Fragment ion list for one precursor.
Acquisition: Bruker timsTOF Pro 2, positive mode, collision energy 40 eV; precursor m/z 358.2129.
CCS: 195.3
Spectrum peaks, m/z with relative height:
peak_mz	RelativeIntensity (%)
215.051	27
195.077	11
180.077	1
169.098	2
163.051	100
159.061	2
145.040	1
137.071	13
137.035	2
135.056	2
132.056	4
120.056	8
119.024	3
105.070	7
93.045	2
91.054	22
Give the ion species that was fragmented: [M+H]+
MolecularFormula: C20H27N3O3
Report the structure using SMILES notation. COCCn1cc(NC(=O)NC(CC(C)C)c2ccccc2)ccc1=O
